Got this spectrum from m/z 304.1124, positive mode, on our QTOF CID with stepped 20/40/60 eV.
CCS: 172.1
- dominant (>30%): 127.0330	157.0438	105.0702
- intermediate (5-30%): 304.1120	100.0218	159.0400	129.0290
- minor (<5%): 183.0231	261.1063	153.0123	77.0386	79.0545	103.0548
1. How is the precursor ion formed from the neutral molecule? [M+H]+
2. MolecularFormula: C15H17N3O2S
3. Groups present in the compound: urea, benzene ring, thiazole
4. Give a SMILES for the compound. C1OCCc2nc(NC(=O)NCc3cccc(C)c3)sc21
